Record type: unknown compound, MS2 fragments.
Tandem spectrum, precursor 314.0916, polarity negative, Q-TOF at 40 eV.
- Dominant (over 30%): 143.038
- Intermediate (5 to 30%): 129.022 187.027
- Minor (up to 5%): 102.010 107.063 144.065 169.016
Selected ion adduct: [M-H]-
Fragment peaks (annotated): 169.016 C7H6ClN2O-, 144.065 C6H10NO3-, 143.038 C6H8ClN2-, 129.022 C5H6ClN2-
Based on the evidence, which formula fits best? C13H18ClN3O4
Which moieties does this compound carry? carboxylic acid; amide; morpholine; pyrazole; aryl chloride
Annotated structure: Cc1nn(CC(=O)N2CCOC(CC(=O)O)C2)c(C)c1Cl
